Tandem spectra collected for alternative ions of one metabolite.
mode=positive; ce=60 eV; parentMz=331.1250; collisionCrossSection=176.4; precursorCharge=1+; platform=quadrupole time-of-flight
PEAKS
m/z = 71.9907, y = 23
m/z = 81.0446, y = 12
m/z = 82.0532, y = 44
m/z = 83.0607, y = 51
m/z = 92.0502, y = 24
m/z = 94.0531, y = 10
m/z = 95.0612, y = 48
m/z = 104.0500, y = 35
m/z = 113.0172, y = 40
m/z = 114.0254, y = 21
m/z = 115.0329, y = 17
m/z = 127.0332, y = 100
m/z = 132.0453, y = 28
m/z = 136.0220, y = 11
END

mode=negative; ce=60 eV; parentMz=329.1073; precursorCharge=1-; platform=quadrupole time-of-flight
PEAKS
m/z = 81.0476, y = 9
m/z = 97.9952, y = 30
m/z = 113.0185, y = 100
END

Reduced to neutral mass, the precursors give 330.1177 from 331.1250 as [M+H]+, 330.1146 from 329.1073 as [M-H]-.
FORMULA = C16H18N4O2S
FRAGMENTS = from the [M+H]+ precursor, 127.0332 C5H7N2S+; 113.0172 C4H5N2S+; 104.0500 C7H6N+; 83.0607 C4H7N2+; 82.0532 C4H6N2+
SMILES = Cn1ccnc1SCC(=O)Nc1cccc(C(=O)NC2CC2)c1
